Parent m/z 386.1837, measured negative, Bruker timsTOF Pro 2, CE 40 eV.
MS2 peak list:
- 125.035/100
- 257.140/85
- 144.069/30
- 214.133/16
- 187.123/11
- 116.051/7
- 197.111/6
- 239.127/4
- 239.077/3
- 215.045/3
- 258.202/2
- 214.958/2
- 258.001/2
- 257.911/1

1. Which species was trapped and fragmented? [M+HCOO]-
2. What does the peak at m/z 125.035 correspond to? C5H5N2O2-
3. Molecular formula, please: C18H23N5O2
4. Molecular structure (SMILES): C(=O)(Nc1cnn(-c2ccc(C)cc2)c1CCC)NC1CNC(=O)C1
5. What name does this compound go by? 3-[1-(4-methylphenyl)-5-propyl-1H-pyrazol-4-yl]-1-(5-oxopyrrolidin-3-yl)urea
